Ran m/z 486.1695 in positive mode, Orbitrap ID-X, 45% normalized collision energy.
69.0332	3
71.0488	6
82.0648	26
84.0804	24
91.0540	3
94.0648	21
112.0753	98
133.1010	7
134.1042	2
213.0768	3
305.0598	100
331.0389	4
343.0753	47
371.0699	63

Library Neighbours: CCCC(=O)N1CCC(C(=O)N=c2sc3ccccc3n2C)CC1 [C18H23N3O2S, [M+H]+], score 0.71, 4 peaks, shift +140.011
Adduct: [M+H]+
Candidate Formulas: C23H29ClFNO7 (+1.2 ppm), C24H25ClFN5O3 (-1.6 ppm), C26H29Cl2N3O2 (-3.0 ppm), C25H20F5N5 (-3.4 ppm), C22H29F6NS2 (-4.8 ppm); 157 CHNOPSFCl formulas within 5 ppm
Formula: C24H25ClFN5O3
Fragments: 343.0753 C17H13ClFN4O+; 112.0753 C6H10NO+; 94.0648 C6H8N+; 84.0804 C5H10N+; 82.0648 C5H8N+; 71.0488 C4H7O+; 69.0332 C4H5O+
Name: Afatinib
Smiles: CN(C)CC=CC(=O)Nc1cc2c(Nc3ccc(F)c(Cl)c3)ncnc2cc1OC1CCOC1
